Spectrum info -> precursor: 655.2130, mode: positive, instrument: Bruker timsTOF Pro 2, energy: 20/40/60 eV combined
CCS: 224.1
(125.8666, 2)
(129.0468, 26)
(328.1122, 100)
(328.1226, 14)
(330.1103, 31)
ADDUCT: [2M+H]+
NEUTRAL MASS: 327.1041
FORMULA: C17H17N3O2S
RDBE: 11
GROUPS: sulfone; benzene ring; pyrimidine
NAME: N-[1-(4-methanesulfonylphenyl)ethyl]quinazolin-4-amine
SMILES: S(C)(=O)(=O)c1ccc(C(C)Nc2ncnc3ccccc23)cc1
